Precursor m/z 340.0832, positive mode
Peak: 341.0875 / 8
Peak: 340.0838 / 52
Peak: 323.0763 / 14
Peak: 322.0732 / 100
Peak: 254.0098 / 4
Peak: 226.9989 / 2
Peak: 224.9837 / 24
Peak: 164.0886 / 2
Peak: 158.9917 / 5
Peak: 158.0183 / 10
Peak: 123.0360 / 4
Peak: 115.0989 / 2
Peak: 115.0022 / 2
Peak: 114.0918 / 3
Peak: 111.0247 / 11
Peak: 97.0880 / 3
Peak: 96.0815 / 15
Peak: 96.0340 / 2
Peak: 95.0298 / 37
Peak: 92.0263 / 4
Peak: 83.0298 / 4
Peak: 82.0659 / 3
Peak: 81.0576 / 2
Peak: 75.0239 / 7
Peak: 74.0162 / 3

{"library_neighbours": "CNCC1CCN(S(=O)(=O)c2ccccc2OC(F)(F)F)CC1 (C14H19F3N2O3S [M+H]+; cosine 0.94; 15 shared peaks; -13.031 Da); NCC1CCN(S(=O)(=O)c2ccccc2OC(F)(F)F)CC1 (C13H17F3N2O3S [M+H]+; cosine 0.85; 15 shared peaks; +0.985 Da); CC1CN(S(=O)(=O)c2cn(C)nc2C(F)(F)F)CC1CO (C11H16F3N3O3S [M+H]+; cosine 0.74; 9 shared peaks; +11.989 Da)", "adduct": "[M+H]+", "candidate_formulas": "C13H16F3NO4S (+2.1 ppm), C18H13NO6 (+4.8 ppm), C7H17F3N5O3PS (+5.1 ppm), C11H22Cl2F2NO2P (+7.7 ppm); 89 CHNOPSFCl formulas within 10 ppm", "formula": "C13H16F3NO4S", "fragments": "322.0732 C13H15F3NO3S+; 254.0098 C8H7F3NO3S+; 224.9837 C7H4F3O3S+; 123.0360 C3H9NO2S+; 96.0815 C6H10N+", "rdbe": "5", "smiles": "CC1CN(S(=O)(=O)c2ccccc2OC(F)(F)F)CC1CO", "instrument": "Bruker timsTOF Pro 2", "collision_energy": "20/40/60 eV combined", "ccs": "159.5"}
